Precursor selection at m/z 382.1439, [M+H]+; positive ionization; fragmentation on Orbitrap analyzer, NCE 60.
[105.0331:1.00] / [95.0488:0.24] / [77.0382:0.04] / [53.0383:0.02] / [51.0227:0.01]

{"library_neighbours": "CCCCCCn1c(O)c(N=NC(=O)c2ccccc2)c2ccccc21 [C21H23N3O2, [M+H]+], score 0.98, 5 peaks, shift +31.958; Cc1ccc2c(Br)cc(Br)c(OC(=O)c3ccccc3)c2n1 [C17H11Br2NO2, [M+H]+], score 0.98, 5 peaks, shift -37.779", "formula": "C25H19NO3", "fragments": "105.0331 C7H5O+; 95.0488 C6H7O+; 77.0382 C6H5+", "diagnostic_ions": "105.0331 = benzoyl, 77.0382 = phenyl", "rdbe": "17", "name": "5-oxo-6-phenyl-2,3-dihydro-1H,5H-pyrido[3,2,1-ij]quinolin-7-yl benzoate", "smiles": "O=C(Oc1c(-c2ccccc2)c(=O)n2c3c(cccc13)CCC2)c1ccccc1"}
